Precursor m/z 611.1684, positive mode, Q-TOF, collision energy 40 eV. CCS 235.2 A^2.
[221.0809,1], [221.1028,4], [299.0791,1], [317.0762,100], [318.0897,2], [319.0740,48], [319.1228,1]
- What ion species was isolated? [2M+Na]+
- What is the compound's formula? C13H15ClN4O2
